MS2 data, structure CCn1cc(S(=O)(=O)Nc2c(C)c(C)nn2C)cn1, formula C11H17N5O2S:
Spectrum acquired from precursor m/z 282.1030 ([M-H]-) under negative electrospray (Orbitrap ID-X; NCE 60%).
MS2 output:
above 30% of base peak: 63.962 [O2S-]; 67.030 [C3H3N2-]; 95.061 [C5H7N2-]; 120.056
5-30%: 65.014 [C3HN2-]; 66.022 [C3H2N2-]; 79.030 [C4H3N2-]; 80.038 [C4H4N2-]; 93.045 [C5H5N2-]; 122.072 [C6H8N3-]; 129.984; 159.023 [C5H7N2O2S-]
